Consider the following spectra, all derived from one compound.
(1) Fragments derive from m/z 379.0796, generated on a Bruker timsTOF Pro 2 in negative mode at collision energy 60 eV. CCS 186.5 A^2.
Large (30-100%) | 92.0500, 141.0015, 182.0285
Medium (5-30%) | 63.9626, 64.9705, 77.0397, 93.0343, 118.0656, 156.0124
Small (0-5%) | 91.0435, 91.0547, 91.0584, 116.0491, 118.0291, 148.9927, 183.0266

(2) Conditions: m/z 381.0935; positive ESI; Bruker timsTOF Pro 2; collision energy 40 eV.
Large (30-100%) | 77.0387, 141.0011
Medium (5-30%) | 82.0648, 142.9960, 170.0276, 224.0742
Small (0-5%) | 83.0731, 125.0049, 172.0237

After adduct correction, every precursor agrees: 380.0869 from 379.0796 as [M-H]-; 380.0862 from 381.0935 as [M+H]+.
Anyone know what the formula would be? C17H20N2O4S2. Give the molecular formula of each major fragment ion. from the [M-H]- precursor, 182.0285 C8H8NO2S-; 156.0124 C6H6NO2S-; 141.0015 C6H5O2S-; 77.0397 C6H5-; 63.9626 O2S-. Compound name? N-[1-(benzenesulfonyl)piperidin-4-yl]benzenesulfonamide. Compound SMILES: O=S(=O)(NC1CCN(S(=O)(=O)c2ccccc2)CC1)c1ccccc1.
